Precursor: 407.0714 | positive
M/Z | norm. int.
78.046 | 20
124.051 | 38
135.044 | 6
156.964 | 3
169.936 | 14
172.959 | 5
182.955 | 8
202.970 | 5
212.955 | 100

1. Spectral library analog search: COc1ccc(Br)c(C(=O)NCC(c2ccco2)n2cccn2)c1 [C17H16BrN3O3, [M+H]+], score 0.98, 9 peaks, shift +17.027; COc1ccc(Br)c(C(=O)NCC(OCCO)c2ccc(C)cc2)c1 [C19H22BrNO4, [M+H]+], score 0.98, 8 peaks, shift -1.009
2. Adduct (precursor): [M+H]+
3. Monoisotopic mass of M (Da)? 406.0641
4. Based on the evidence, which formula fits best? C17H19BrN4O3
5. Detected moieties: amide, methoxy, benzene ring, pyrrolidine, pyrazole, aryl bromide
6. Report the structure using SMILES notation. COc1ccc(Br)c(C(=O)N2CCC(n3cc(NC(C)=O)cn3)C2)c1
7. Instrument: Orbitrap ID-X
8. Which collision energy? 60% (normalized)
